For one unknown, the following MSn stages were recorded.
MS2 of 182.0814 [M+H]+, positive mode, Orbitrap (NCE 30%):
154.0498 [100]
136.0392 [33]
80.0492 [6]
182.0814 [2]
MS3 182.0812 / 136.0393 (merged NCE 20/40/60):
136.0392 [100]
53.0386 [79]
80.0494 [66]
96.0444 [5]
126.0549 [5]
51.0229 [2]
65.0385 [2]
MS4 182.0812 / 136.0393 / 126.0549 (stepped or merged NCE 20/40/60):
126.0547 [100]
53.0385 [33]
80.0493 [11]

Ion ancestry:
C9H12NO3+, minus C2H6O gives C7H6NO2+
- Formula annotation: C9H11NO3
- Best-matching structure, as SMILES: CCOc1nccc(C)c1C(=O)O
- What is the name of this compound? 2-ethoxy-4-methylpyridine-3-carboxylic acid
